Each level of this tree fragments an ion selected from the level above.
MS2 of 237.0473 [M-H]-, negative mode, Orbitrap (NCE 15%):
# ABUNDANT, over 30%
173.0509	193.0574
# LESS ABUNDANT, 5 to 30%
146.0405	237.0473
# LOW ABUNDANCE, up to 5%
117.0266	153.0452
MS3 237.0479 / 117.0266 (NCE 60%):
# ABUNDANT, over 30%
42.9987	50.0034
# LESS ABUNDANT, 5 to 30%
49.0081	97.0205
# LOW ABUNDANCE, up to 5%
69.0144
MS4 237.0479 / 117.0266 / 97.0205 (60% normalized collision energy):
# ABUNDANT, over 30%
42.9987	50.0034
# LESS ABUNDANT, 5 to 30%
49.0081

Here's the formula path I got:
C11H7F2N2O2-, minus C7H4O2 gives C4H3F2N2-, minus FH gives C4H2FN2-
formula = C11H8F2N2O2
smiles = O=C(O)c1cnn(-c2ccccc2)c1C(F)F
name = 5-(difluoromethyl)-1-phenyl-1H-pyrazole-4-carboxylic acid
